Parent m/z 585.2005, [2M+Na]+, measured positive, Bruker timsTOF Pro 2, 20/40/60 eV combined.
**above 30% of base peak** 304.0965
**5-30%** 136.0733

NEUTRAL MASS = 281.1063
FORMULA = C14H16FNO4
FRAGMENTS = 136.0733 C6H11NNaO+
NAME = 1-(2-fluorobenzoyl)-2-(methoxymethyl)pyrrolidine-2-carboxylic acid
SMILES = COCC1(C(=O)O)CCCN1C(=O)c1ccccc1F
